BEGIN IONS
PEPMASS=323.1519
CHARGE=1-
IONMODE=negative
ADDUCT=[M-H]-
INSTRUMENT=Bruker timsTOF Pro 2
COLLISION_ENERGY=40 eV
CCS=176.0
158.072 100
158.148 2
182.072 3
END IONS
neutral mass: 324.1586
candidate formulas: C12H26Cl2N6 (-1.3 ppm), C18H20N4O2 (+1.7 ppm), C12H22F2N4O4 (-5.4 ppm), C11H25FN6S2 (+7.9 ppm); 34 CHNOPSFCl formulas within 10 ppm
formula: C18H20N4O2
fragments: 158.072 C9H8N3-
smiles: Cc1onc(C)c1C(C)CC(=O)Nc1ccccc1-c1ncc[nH]1
